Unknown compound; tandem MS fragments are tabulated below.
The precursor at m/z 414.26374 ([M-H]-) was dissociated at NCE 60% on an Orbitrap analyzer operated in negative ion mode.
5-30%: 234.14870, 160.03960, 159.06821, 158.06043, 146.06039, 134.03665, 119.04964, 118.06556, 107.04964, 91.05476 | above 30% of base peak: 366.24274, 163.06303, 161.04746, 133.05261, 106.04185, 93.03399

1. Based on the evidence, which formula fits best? C25H37NO4
2. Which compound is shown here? salmeterol
3. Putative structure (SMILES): OCc1cc(C(O)CNCCCCCCOCCCCc2ccccc2)ccc1O
